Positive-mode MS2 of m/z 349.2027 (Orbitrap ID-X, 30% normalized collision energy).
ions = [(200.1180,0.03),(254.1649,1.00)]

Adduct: [M+H]+
What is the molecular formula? C21H24N4O
Identify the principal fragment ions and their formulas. 254.1649 C16H20N3+, 200.1180 C12H14N3+
Predicted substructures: pyridine; piperidine
What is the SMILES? Cc1cc(C)c2ccc(N3CCCC(COc4ccncc4)C3)nc2n1
